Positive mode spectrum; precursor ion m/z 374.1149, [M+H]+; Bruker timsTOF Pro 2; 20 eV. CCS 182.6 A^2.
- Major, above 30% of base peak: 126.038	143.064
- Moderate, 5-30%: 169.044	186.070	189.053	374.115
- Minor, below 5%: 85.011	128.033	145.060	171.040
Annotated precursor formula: C16H19F3N3O2S+
Main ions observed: 189.053 C9H8F3O+; 126.038 C6H8NS+
Neutral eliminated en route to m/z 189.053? C7H11N3OS
Give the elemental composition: C16H18F3N3O2S
Which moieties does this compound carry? urea, benzene ring, thiazole, trifluoromethyl
Annotated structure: Cc1nc(CNC(=O)NC(C)c2ccc(OC(F)(F)F)cc2)c(C)s1
